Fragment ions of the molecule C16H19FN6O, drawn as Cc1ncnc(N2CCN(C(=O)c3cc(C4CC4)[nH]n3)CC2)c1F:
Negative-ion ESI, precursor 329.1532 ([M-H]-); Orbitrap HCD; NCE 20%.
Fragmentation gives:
strong (>30%): 329.1533 [C16H18FN6O-]
medium (5-30%): 41.9980 [CNO-] 126.0467 [C5H5FN3-] 176.0823 [C9H10N3O-] 195.0681 202.0981 [C11H12N3O-] 309.1471 [C16H17N6O-]
weak (<5%): 133.0767 [C8H9N2-] 240.0891
